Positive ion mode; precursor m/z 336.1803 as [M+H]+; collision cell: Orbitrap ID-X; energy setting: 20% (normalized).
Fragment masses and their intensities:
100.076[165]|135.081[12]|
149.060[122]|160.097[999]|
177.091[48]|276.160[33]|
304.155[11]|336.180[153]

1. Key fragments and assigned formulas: 276.160 C16H22NO3+; 177.091 C11H13O2+; 160.097 C7H14NO3+; 149.060 C9H9O2+; 100.076 C5H10NO+
2. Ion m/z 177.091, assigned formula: C11H13O2+
3. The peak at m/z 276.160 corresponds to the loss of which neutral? C2H4O2
4. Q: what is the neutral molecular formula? C18H25NO5
5. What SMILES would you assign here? CCOc1ccccc1CCC(=O)N1CC(OC)CC1C(=O)OC
